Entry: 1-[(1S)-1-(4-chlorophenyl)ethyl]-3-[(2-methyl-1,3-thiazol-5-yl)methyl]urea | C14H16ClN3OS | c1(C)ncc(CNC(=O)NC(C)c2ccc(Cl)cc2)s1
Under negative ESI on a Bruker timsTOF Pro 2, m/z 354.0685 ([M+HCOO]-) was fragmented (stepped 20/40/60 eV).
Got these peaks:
strong (>30%): 308.0636 [C14H15ClN3OS-]
medium (5-30%): 111.9855 127.0329 [C5H7N2S-] 180.0209 209.0490 [C10H10ClN2O-]
weak (<5%): 86.0070 [C3H4NS-] 93.0463 98.0070 [C4H4NS-]
Collision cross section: 184.7
